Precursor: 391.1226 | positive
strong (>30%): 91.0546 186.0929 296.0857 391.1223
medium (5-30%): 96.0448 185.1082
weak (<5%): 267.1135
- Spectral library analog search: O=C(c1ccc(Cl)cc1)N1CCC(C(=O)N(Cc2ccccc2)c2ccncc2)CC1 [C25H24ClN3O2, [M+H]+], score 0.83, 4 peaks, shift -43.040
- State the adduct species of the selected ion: [M+H]+
- How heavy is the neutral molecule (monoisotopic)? 390.1150
- Which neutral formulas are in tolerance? C21H18N4O2S (+0.7 ppm), C14H22ClF3N2O5 (-4.1 ppm), C10H20F2N6O6S (+5.2 ppm), C16H16F2N8S (-8.6 ppm); 157 CHNOPSFCl formulas within 10 ppm
- Which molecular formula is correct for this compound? C21H18N4O2S
- SMILES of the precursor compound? c1ccccc1CN(C(=O)CCc1nc(-c2ccsc2)no1)c1ccncc1
- Which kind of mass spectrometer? Bruker timsTOF Pro 2
- Energy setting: 20 eV
- CCS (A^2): 190.0
